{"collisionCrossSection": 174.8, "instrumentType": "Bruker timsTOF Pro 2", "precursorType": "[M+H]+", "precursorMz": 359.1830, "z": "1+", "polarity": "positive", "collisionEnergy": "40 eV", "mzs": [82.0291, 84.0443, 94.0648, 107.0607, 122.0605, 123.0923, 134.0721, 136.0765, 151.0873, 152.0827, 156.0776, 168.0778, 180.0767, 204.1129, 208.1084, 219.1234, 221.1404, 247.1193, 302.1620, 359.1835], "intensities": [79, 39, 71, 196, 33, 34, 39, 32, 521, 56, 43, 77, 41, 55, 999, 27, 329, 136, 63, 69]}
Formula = C17H22N6O3
Smiles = Cn1c(N2CCC(NC(=O)C3(n4cccn4)CC3)C2)cc(=O)n(C)c1=O
